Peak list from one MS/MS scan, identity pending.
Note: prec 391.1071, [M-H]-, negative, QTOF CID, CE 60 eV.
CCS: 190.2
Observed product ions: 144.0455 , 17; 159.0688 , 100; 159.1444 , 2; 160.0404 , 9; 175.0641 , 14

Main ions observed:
144.0455 C9H6NO-
How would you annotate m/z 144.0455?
C9H6NO-
Formula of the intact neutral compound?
C17H20N4O5S
Count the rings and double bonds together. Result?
10
Proposed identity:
3,3-dimethyl-5-{[2-(5-methyl-1,3,4-oxadiazol-2-yl)morpholin-4-yl]sulfonyl}-2,3-dihydro-1H-indol-2-one
Please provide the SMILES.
Cc1nnc(C2CN(S(=O)(=O)c3ccc4c(c3)C(C)(C)C(=O)N4)CCO2)o1
